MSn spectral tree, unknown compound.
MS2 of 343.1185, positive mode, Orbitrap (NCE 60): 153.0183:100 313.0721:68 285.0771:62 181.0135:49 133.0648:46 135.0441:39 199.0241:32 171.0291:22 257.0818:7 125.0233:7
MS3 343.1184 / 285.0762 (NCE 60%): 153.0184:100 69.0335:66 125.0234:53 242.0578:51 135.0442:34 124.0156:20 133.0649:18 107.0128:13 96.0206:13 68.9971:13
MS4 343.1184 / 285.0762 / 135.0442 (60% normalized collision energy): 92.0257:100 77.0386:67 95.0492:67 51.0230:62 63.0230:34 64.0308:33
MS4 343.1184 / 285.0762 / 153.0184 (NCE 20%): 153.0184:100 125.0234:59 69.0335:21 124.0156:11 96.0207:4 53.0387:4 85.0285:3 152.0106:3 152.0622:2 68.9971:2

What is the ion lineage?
C19H19O6+, minus C3H6O gives C16H13O5+
Q: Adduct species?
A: [M+H]+
Q: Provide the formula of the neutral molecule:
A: C19H18O6
Q: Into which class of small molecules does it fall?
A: O-methylated flavonoids
Q: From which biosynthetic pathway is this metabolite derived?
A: Shikimates and Phenylpropanoids / Flavonoids
Q: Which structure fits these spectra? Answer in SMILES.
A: c1(-c2ccc(OC)cc2)cc(=O)c2c(OC)cc(OC)c(OC)c2o1
Q: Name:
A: 6-Demethoxytangeretin
Q: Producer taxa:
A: Citrus reticulata, Citrus deliciosa, Citrus medica, Citrus kinokuni and others
